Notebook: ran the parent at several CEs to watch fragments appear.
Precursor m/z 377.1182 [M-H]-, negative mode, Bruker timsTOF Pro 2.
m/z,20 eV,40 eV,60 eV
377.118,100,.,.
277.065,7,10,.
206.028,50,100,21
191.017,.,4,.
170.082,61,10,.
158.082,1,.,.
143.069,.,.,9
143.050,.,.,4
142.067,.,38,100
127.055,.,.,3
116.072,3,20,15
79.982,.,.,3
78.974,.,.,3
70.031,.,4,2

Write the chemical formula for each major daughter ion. 206.028 C10H8NO2S-; 170.082 C8H12NO3-; 116.072 C5H10NO2-
Deduce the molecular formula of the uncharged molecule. C18H22N2O5S
Identify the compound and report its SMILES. CC(C)(CNC(=O)CCNS(=O)(=O)c1ccc2ccccc2c1)C(=O)O
